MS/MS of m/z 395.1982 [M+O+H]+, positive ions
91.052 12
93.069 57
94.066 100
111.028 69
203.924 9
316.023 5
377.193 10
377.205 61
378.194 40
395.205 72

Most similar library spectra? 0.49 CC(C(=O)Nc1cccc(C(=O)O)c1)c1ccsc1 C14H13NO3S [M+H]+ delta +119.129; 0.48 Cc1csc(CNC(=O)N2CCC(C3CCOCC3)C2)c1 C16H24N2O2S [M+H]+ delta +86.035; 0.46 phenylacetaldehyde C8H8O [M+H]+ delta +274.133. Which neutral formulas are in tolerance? C20H30N2O3S (-4.5 ppm), C10H29Cl2FN10 (+5.9 ppm), C19H30F3O2P (+6.5 ppm); 60 CHNOPSFCl formulas within 10 ppm. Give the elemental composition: C20H30N2O3S. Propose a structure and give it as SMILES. c1cccc(CCCS(=O)(=O)CC(=O)N2CCCC3CNCCCC32)c1. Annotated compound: 1-{decahydro-1H-pyrido[3,2-c]azepin-1-yl}-2-(3-phenylpropanesulfonyl)ethan-1-one. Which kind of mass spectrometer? Bruker timsTOF Pro 2. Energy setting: stepped 20/60 eV. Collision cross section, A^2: 260.6.
